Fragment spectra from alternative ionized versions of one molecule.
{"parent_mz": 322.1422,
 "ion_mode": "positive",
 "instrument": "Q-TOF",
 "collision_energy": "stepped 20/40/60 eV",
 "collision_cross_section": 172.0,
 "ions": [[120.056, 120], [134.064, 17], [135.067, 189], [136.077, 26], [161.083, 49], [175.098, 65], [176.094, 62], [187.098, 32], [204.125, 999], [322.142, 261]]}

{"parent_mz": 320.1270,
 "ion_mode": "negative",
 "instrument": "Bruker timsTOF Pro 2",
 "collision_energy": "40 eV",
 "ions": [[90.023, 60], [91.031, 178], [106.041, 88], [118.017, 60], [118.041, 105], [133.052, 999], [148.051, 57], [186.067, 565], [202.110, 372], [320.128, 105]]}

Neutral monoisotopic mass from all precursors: 321.1349 from 322.1422 as [M+H]+; 321.1343 from 320.1270 as [M-H]-.
Q: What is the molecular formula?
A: C16H15N7O
Q: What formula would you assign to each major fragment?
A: from the [M+H]+ precursor, 204.125 C10H14N5+; 176.094 C8H10N5+; 175.098 C9H11N4+; 135.067 C6H7N4+; 120.056 C6H6N3+
Q: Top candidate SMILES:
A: N#Cc1c[nH]c(C(=O)N2CCC(Nc3ccc4nccn4n3)C2)c1
